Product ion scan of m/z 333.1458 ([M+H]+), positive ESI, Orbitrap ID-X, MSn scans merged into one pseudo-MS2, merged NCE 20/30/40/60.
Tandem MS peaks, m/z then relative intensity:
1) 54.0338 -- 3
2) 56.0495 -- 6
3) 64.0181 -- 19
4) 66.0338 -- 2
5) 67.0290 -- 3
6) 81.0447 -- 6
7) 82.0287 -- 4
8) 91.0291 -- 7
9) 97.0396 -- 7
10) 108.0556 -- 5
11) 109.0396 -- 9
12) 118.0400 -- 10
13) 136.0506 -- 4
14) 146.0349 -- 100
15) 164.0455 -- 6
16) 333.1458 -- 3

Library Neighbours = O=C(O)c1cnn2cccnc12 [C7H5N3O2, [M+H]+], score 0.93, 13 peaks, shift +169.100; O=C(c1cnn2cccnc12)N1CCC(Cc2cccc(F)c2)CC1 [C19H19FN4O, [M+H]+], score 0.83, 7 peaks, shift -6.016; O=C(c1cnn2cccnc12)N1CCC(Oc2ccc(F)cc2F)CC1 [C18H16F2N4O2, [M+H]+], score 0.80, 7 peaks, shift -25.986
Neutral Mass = 332.1386
Formula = C18H16N6O
Smiles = Cc1cc(C)n(-c2cccc(NC(=O)c3cnn4cccnc34)c2)n1
